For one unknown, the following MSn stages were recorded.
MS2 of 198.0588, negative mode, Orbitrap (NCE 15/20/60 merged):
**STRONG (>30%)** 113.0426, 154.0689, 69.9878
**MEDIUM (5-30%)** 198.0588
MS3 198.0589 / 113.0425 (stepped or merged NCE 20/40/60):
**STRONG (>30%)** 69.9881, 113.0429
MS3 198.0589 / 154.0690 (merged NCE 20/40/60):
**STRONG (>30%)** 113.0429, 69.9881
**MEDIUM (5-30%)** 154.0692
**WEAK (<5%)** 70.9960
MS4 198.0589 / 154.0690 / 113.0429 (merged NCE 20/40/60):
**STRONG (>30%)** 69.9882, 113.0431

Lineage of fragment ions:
C9H12NO2S-, minus CO2 gives C8H12NS-, minus C2H3N gives C6H9S-
Q: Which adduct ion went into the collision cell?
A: [M-H]-
Q: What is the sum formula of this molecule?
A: C9H13NO2S
Q: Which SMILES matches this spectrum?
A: Cc1nc(CC(C)C)c(C(=O)O)s1
